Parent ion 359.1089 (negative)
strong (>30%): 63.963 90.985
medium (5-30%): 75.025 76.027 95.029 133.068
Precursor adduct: [M+HCOO]-
Possible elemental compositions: C22H15FO (0.0 ppm), C14H19FN2O3S (+2.1 ppm), C16H17F3O3 (-7.3 ppm), C9H17F3N6OS (-9.4 ppm), C8H20Cl2N8O (-9.6 ppm); 51 CHNOPSFCl formulas within 10 ppm
Formula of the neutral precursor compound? C14H19FN2O3S
Which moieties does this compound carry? amide; sulfone; tertiary amine; benzene ring; aryl fluoride
What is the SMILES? O=C(CN1CCCS(=O)(=O)CC1)NCc1ccccc1F
Instrument: Bruker timsTOF Pro 2
Energy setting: 60 eV
Collision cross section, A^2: 178.7
